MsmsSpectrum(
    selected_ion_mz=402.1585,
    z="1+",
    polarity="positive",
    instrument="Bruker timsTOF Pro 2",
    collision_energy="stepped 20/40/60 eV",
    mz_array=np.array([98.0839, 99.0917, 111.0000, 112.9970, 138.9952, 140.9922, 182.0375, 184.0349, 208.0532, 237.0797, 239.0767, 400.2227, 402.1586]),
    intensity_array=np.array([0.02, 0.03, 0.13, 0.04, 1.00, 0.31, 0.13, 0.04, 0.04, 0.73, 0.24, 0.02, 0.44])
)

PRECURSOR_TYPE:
[M+H]+
Theoretical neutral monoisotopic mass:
401.1506
Possible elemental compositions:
C21H24ClN3O3 (+1.5 ppm), C19H28FNO3S2 (+4.4 ppm), C14H29ClN3O6P (+7.4 ppm), C16H22ClF2N7O (-7.5 ppm); 120 CHNOPSFCl formulas within 10 ppm
Formula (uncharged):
C21H24ClN3O3
Parent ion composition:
C21H25ClN3O3+
Which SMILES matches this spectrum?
O=C(c1ccc(Cl)cc1)N1CCN(CCC(=O)Nc2ccccc2OC)CC1
